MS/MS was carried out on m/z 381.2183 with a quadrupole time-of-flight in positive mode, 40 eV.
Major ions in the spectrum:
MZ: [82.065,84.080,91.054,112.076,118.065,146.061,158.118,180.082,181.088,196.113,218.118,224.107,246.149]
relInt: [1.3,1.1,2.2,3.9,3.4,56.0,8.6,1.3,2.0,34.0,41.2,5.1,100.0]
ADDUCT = [M+H]+
NEUTRAL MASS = 380.2100
FORMULA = C23H28N2O3
RDBE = 11
GROUPS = ester; amide; tertiary amine; benzene ring; piperidine
SMILES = CCOC(=O)C1CCN(C(C(=O)Nc2ccc(C)cc2)c2ccccc2)CC1
